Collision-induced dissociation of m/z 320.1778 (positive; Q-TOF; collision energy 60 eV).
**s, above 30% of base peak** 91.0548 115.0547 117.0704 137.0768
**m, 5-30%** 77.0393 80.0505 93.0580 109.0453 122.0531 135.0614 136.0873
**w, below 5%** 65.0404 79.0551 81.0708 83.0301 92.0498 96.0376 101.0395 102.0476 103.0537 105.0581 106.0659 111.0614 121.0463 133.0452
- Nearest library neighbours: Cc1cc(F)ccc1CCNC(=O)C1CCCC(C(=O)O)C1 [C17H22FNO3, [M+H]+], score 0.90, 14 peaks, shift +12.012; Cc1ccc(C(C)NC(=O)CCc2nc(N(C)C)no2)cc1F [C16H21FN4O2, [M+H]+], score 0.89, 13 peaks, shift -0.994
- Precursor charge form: [M+H]+
- Possible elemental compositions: C8H24F2N7O2P (+2.5 ppm), C16H27ClFNO2 (-2.9 ppm), C17H22FN3O2 (+2.9 ppm), C12H23ClFN7 (+5.6 ppm); 24 CHNOPSFCl formulas within 10 ppm
- Assigned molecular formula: C17H22FN3O2
- Give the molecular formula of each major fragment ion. 137.0768 C9H10F+, 135.0614 C9H8F+, 117.0704 C9H9+, 115.0547 C9H7+, 109.0453 C7H6F+
- Characteristic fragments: 109.0453 = fluorobenzyl
- Notes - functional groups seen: alcohol, benzene ring, aryl fluoride
- Identify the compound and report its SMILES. Cc1cc(F)ccc1C(C)n1cc(CC2(O)CCOCC2)nn1
- What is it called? 4-({1-[(1S)-1-(4-fluoro-2-methylphenyl)ethyl]-1H-1,2,3-triazol-4-yl}methyl)oxan-4-ol
